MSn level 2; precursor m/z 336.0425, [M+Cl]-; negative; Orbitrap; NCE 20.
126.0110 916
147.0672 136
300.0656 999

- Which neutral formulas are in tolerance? C14H12ClN5O (+0.2 ppm), C12H16FN3OS2 (+4.0 ppm), C8H16FN3O6S (-4.3 ppm); 25 CHNOPSFCl formulas within 5 ppm
- Formula: C14H12ClN5O
- Which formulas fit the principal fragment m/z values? 300.0656 C14H11ClN5O-; 147.0672 C7H7N4-; 126.0110 C6H5ClN-
- Suggested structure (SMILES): n1nc2cc(NC(=O)Nc3ccc(Cl)cc3)ccc2n1C
- Proper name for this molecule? N-(4-chlorophenyl)-N'-(1-methyl-1H-1,2,3-benzotriazol-5-yl)urea
